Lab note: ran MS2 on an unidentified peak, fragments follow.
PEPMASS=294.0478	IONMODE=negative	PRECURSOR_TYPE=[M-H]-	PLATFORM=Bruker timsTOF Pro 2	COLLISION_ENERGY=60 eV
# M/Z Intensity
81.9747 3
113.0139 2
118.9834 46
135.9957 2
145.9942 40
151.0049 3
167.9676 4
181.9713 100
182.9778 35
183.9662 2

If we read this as [M-H]-, the neutral should be 294.0478 + 1.0073 = 295.0551 Da.
Candidates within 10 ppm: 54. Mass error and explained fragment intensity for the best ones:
C13H14ClN3OS +1.6 ppm, 99%
C12H14N3O2PS +2.2 ppm, 99%
C11H13N5OS2 -3.6 ppm, 100%
C11H10FN5O2S +3.9 ppm, 99%
The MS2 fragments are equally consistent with C13H14ClN3OS and with C11H13N5OS2; C13H14ClN3OS is the formula (+1.6 ppm, RDBE 8).
Peak-by-peak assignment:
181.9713 C7H3ClN2S-, loss of C6H10NO
167.9676 C7H3ClNS-, loss of C6H10N2O
145.9942 C7H2N2S-, loss of C6H11ClNO
This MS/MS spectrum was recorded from O=C1CCCC(CNc2nc3cc(Cl)ccc3s2)N1, which has the formula C13H14ClN3OS.
